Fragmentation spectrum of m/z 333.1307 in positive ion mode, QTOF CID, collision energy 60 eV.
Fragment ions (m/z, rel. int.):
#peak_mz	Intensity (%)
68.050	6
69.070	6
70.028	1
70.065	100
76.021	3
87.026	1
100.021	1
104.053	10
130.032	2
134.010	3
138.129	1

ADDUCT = [M+H]+
FORMULA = C14H24N2O3S2
SMILES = O=C(C1CCCN1S(=O)(=O)C1CCCC1)N1CCSCC1
